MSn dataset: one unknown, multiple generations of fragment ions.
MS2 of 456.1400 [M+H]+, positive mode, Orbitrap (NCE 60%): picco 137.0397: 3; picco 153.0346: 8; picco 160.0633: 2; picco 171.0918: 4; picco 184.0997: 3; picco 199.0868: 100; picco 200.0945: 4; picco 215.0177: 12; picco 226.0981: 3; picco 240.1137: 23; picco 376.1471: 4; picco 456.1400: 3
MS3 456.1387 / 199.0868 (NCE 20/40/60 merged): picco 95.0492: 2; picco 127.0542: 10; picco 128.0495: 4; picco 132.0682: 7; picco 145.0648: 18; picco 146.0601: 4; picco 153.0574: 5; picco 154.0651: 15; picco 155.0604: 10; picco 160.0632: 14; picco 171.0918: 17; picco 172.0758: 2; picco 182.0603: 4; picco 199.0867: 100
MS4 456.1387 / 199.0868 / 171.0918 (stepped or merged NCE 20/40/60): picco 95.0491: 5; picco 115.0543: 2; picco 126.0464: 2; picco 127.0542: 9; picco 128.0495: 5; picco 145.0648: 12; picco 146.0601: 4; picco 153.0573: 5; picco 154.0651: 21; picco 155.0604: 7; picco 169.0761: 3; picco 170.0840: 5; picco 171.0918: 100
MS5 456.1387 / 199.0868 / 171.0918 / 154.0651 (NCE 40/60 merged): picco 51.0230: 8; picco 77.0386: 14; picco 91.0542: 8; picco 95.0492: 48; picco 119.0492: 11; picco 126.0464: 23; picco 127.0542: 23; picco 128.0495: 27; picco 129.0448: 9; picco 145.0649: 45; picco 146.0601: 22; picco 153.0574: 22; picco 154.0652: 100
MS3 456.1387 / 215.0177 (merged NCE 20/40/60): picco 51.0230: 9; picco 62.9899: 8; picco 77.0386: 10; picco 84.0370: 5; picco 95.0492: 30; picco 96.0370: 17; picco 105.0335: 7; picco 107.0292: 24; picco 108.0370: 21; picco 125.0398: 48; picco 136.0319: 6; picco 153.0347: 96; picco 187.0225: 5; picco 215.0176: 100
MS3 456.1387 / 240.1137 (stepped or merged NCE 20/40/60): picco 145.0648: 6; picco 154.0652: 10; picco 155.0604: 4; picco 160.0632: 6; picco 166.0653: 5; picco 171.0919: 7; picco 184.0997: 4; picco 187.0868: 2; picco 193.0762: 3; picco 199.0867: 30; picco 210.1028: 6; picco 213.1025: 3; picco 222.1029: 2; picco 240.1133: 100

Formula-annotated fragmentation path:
C23H23FN3O4S+, minus C11H12FNO3S gives C12H11N2O+, minus CO gives C11H11N2+, minus H3N gives C11H8N+
C23H23FN3O4S+, minus C14H15N3O gives C9H8FO3S+
C23H23FN3O4S+, minus C9H9FO3S gives C14H14N3O+
FORMULA: C23H22FN3O4S
CLASS: Organoheterocyclic compounds > Benzoxazepines
SMILES: Cc1c(C(=O)N2CCOc3ccc(-c4ccc(N)nc4)cc3C2)ccc(S(C)(=O)=O)c1F
